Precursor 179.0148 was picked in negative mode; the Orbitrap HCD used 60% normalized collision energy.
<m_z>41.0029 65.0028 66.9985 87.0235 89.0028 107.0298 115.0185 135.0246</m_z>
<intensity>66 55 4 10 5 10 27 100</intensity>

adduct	[M-H]-
formula	C9H5FO3
smiles	O=C(O)c1coc2cc(F)ccc12
